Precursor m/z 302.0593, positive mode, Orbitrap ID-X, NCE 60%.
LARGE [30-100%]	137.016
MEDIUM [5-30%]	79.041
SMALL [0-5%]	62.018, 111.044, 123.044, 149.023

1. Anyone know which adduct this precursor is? [M+H]+
2. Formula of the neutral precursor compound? C14H11N3O3S
3. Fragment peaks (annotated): 137.016 C6H5N2S+, 79.041 C5H5N+
4. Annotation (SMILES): O=C(NC(=S)Nc1cccnc1)c1ccc2c(c1)OCO2
